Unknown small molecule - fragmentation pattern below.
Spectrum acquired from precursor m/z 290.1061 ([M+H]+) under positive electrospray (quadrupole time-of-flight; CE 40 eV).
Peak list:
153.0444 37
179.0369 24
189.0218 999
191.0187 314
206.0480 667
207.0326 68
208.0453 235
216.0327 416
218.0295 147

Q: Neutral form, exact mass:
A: 289.0982
Q: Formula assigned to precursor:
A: C15H17ClN3O+
Q: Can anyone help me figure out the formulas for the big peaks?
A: 216.0327 C11H7ClN3+, 206.0480 C10H9ClN3+, 189.0218 C10H6ClN2+, 153.0444 C10H5N2+
Q: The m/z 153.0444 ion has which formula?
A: C10H5N2+
Q: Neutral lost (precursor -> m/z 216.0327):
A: C4H10O
Q: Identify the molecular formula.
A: C15H16ClN3O
Q: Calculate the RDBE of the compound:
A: 9
Q: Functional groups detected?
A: amide, pyridine, aryl chloride
Q: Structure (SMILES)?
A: CC(C)(C)C(=O)Nc1ccc(-c2ccc(Cl)cn2)cn1
Q: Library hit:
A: N-{5-chloro-[2,3'-bipyridin]-6'-yl}-2,2-dimethylpropanamide
